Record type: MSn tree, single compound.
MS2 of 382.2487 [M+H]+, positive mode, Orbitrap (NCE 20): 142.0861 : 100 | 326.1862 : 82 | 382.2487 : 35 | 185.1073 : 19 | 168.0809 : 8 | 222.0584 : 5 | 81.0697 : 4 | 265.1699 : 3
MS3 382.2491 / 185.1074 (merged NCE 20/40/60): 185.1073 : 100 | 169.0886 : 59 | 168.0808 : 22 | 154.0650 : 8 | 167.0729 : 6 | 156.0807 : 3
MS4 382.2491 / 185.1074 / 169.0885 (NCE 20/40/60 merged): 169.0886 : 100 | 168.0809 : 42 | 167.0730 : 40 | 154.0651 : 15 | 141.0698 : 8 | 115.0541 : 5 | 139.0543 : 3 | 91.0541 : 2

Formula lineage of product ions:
C23H32N3O2+, minus C11H19NO2 gives C12H13N2+, minus H2N gives C12H11N+
formula	C23H31N3O2
smiles	CC(C)(C)OC(=O)NC1CCC(NCc2cccc(-c3ccncc3)c2)CC1
